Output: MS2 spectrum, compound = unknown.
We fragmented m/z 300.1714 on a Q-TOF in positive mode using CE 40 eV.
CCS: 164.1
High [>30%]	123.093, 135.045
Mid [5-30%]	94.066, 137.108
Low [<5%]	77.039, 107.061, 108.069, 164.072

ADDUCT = [M+H]+
FORMULA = C17H21N3O2
SMILES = c12cc(CN(C)Cc3cnccc3N(C)C)ccc1OCO2
